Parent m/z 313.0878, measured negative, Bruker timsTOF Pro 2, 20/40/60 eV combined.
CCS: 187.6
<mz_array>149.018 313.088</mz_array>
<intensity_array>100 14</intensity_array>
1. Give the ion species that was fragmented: [M-H]-
2. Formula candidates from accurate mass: C14H14N6OS (+0.3 ppm), C13H16ClFN4O2 (+1.6 ppm), C13H19ClN4OS (-5.5 ppm), C7H16F5N4O2P (+6.3 ppm), C14H19FN2OS2 (+8.9 ppm); 59 CHNOPSFCl formulas within 10 ppm
3. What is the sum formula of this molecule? C14H14N6OS
4. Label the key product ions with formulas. 149.018 C7H5N2S-
5. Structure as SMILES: c1ccc2nc(NC(=O)NCc3nnc4n3CCC4)sc2c1
